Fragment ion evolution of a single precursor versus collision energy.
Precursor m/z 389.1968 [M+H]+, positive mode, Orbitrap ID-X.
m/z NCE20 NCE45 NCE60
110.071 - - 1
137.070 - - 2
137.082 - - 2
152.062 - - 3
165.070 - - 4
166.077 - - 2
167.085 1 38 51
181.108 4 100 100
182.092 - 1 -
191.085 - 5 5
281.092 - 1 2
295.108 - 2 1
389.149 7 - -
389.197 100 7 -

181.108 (C8H13N4O+) becomes the base peak at high energy, while 389.197 (C23H25N4O2+) holds that role at low energy.
FRAGMENTS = 181.108 C8H13N4O+, 167.085 C13H11+
FORMULA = C23H24N4O2
SMILES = c1(C(CC(=O)Nc2cc(N3CCOCC3)ncn2)c2ccccc2)ccccc1
